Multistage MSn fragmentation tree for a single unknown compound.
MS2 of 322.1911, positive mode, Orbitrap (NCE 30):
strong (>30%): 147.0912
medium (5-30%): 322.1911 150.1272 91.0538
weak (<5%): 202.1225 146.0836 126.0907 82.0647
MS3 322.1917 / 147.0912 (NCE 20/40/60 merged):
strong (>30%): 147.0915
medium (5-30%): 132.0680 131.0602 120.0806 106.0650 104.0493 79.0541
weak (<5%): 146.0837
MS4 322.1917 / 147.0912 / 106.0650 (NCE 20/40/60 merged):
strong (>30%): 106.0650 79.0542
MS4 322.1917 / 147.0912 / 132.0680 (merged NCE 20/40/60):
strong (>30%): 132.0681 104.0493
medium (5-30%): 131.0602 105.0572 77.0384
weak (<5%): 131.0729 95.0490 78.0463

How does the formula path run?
C20H24N3O+, minus C11H13NO gives C9H11N2+, minus C2H3N gives C7H8N+
C20H24N3O+, minus C11H13NO gives C9H11N2+, minus CH3 gives C8H8N2+
Which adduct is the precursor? [M+H]+. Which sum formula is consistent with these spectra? C20H23N3O. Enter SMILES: CC(CCc1ccccc1)NC(=O)Nc1cn(C)c2ccccc12.
